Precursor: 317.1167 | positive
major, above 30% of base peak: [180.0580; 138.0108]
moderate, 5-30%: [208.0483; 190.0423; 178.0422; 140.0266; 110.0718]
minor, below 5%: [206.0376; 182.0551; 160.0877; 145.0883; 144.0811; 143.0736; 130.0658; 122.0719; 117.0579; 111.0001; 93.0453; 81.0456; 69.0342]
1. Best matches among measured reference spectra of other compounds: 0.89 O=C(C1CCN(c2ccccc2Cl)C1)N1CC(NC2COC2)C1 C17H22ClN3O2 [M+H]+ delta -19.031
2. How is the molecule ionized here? [M+H]+
3. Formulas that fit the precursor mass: C16H17ClN4O (+1.1 ppm), C15H17N4O2P (+1.6 ppm), C13H20F4O2S (-8.2 ppm), C12H21N4O2PS (-9.0 ppm); 63 CHNOPSFCl formulas within 10 ppm
4. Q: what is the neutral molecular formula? C16H17ClN4O
5. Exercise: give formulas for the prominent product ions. 180.0580 C10H11ClN+, 178.0422 C10H9ClN+, 140.0266 C7H7ClN+, 138.0108 C7H5ClN+, 110.0718 C5H8N3+
6. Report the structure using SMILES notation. O=C(NCc1ncccn1)C1CCN(c2ccccc2Cl)C1
7. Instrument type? Bruker timsTOF Pro 2
8. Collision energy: 40 eV
9. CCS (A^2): 175.5
